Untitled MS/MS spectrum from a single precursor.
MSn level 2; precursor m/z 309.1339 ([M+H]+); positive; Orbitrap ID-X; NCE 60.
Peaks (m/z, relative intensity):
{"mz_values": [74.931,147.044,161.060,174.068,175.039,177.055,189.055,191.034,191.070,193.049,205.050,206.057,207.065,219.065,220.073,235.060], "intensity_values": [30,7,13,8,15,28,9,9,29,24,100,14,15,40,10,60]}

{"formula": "C16H20O6", "name": "Ent-toddalolactone", "smiles": "COc1cc2oc(=O)ccc2c(OC)c1CC(O)C(C)(C)O"}
